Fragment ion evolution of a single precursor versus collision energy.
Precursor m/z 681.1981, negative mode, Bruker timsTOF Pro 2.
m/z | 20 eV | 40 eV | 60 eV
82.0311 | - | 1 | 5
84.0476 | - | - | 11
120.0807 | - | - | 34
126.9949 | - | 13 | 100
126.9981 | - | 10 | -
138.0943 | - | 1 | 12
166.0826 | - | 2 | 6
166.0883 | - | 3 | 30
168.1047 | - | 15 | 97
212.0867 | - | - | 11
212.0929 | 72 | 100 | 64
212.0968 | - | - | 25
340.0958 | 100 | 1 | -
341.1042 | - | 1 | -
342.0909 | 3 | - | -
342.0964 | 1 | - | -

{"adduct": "[2M-H]-", "fragments": "340.0958 C16H19ClNO5-; 212.0929 C10H14NO4-; 212.0867 C11H15ClNO-; 168.1047 C9H14NO2-; 166.0883 C9H12NO2-; 138.0943 C8H12NO-; 84.0476 C4H6NO-", "formula": "C16H20ClNO5", "smiles": "O=C(O)CN(C(=O)CCOc1ccc(Cl)cc1)C1CCOCC1"}
